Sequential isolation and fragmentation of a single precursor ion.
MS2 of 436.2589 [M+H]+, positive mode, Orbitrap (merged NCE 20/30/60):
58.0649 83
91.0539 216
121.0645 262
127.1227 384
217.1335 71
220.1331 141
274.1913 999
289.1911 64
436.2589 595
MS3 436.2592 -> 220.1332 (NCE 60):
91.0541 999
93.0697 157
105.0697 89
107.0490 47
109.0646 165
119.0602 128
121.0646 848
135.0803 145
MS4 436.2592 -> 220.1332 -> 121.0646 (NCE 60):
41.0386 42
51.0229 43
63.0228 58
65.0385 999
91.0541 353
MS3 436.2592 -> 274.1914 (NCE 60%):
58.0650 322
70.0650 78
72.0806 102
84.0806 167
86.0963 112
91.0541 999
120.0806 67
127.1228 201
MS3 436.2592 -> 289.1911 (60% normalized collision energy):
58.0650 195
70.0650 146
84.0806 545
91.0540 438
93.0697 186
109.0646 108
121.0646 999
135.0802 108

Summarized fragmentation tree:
C26H34N3O3+ -(C13H16N2O)-> C13H18NO2+ -(C5H9NO)-> C8H9O+
C26H34N3O3+ -(C10H10O2)-> C16H24N3O+
C26H34N3O3+ -(C9H9NO)-> C17H25N2O2+
formula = C26H33N3O3
smiles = COc1ccccc1CCC(=O)N1CCCN(C2CCN(Cc3ccccc3)C2=O)CC1
name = 1-BENZYL-3-{4-[3-(2-METHOXYPHENYL)PROPANOYL]-1,4-DIAZEPAN-1-YL}PYRROLIDIN-2-ONE
